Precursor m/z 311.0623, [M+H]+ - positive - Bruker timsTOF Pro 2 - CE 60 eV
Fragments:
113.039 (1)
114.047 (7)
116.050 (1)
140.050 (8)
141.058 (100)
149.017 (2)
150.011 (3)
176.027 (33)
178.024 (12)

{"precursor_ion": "C14H16ClN2O2S+", "formula": "C14H15ClN2O2S", "groups": "secondary amine; benzene ring; pyridine; aryl chloride", "smiles": "O=S1(=O)CCC(NCc2ccc(Cl)c3cccnc23)C1"}
